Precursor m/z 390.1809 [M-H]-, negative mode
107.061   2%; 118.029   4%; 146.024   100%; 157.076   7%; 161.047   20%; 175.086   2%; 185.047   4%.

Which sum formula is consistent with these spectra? C23H25N3O3
Sum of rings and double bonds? 13
Write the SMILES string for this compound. CCC1=Nc2ccccc2N=C(NC(=O)C2CC2)C1c1ccc(OC)c(OC)c1
Instrument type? Orbitrap ID-X
CE: NCE 60%
